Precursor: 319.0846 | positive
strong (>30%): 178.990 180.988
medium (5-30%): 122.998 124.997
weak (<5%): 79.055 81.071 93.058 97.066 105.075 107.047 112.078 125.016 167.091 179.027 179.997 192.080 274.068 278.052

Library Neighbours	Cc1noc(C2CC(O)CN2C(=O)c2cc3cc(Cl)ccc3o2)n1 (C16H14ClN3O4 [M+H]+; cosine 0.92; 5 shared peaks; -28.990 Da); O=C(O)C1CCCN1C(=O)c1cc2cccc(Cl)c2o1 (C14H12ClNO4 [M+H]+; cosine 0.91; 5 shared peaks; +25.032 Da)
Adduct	[M+H-H2O]+
Candidate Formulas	C16H17ClN2O4 (+0.6 ppm), C9H14ClFN8O3 (+5.2 ppm), C10H15F2N6O3P (-9.6 ppm); 95 CHNOPSFCl formulas within 10 ppm
Formula	C16H17ClN2O4
Groups	amide, alcohol, benzene ring, piperidine, furan, aryl chloride
Name	2-[1-(5-chloro-1-benzofuran-2-carbonyl)-3-hydroxypiperidin-3-yl]acetamide
Smiles	NC(=O)CC1(O)CCCN(C(=O)c2cc3cc(Cl)ccc3o2)C1
Instrument	Bruker timsTOF Pro 2
Collision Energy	40 eV
Ccs	172.5
